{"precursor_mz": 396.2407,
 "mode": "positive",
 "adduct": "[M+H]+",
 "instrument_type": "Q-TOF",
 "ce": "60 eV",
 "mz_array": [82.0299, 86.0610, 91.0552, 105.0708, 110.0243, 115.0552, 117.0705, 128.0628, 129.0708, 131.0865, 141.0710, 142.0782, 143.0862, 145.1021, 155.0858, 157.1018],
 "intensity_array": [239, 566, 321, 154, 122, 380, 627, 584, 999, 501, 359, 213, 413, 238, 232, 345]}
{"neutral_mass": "395.2321", "precursor_ion": "C22H30N5O2+", "fragments": "129.0708 C10H9+; 128.0628 C10H8+; 117.0705 C9H9+", "diagnostic_ions": "91.0552 = benzyl/tropylium", "formula": "C22H29N5O2", "smiles": "C1CCC2(CCCCc3ccccc32)CN1C(=O)c1cn(CC(=O)N(C)C)nn1"}
